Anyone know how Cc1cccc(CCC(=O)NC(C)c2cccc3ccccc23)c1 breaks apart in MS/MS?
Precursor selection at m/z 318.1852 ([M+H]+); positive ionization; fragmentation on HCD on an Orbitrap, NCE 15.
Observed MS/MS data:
44.0493 18
119.0851 2
147.0801 6
155.0852 100
164.1068 16
190.1224 12
318.1849 4
